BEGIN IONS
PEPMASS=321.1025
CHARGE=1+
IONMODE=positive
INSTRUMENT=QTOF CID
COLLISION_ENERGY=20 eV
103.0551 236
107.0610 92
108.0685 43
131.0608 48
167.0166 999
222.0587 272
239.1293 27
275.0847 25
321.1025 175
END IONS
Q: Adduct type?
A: [M+H]+
Q: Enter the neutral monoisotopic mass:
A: 320.0943
Q: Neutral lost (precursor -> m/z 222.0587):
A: C3H5N3O
Q: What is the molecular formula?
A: C14H16N4O3S
Q: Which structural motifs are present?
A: alcohol; sulfonamide; benzene ring
Q: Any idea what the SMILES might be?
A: C=Cc1ccc(S(=O)(=O)N2CC(n3cc(CO)nn3)C2)cc1
